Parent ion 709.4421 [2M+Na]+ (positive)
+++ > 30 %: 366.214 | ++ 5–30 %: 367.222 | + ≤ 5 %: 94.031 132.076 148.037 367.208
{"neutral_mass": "343.2260", "formula": "C20H29N3O2", "smiles": "CC1CC(N(C)C(=O)CNC(=O)C2CC2)CCN1Cc1ccccc1", "instrument": "Bruker timsTOF Pro 2", "collision_energy": "60 eV", "ccs": "273.3"}
